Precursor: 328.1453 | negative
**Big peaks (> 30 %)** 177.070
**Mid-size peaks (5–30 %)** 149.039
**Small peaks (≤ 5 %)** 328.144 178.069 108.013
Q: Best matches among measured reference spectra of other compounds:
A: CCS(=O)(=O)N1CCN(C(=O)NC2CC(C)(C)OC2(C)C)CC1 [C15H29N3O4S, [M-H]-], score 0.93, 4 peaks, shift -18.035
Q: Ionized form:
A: [M-H]-
Q: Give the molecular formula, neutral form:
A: C13H23N5O3S
Q: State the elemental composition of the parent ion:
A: C13H22N5O3S-
Q: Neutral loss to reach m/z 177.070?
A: C7H9N3O
Q: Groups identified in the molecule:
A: sulfonamide; urea; piperazine; pyrazole
Q: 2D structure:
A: CCc1nn(C)cc1NC(=O)N1CCN(S(=O)(=O)CC)CC1
Q: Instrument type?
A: Bruker timsTOF Pro 2
Q: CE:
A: 20 eV
Q: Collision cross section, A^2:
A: 180.9
